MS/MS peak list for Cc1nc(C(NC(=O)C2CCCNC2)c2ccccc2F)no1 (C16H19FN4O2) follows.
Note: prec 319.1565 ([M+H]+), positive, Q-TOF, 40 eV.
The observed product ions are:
- over 30%: 84.0809	149.0514	191.0620
- 5 to 30%: 112.0761	122.0405	124.0562	150.0354
- up to 5%: 120.0376	166.0782
